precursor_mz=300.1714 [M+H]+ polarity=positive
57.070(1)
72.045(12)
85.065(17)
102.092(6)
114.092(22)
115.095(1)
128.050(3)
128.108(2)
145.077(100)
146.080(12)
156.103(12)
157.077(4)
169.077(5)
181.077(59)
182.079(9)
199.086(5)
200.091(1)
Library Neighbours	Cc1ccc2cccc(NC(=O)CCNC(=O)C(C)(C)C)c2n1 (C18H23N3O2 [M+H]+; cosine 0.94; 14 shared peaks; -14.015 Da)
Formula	C17H21N3O2
Groups	amide; benzene ring; pyridine
Smiles	CC(C)(C)C(=O)NCCC(=O)Nc1cccc2cccnc12
Instrument	Bruker timsTOF Pro 2
Collision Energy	40 eV
Ccs	170.8
